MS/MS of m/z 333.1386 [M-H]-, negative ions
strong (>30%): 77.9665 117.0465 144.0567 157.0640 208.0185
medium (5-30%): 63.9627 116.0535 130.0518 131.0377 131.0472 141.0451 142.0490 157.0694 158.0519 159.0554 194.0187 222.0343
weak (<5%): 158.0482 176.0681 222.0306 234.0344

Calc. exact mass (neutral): 334.1463
Formulas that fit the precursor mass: C16H22N4O2S (-1.4 ppm), C17H23N2O3P (+3.7 ppm), C11H20ClFN8O (+7.8 ppm); 53 CHNOPSFCl formulas within 10 ppm
MolecularFormula: C16H22N4O2S
Exercise: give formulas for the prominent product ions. 208.0185 C8H6N3O2S-, 158.0519 C6H10N2OS-, 130.0518 C8H6N2-, 117.0465 C7H5N2-, 77.9665 NO2S-
Q: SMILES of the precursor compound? N#Cc1cc(S(N)(=O)=O)ccc1N1CCC(N2CCCC2)CC1
Instrument: Bruker timsTOF Pro 2
Energy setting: 60 eV
Collision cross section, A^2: 190.9
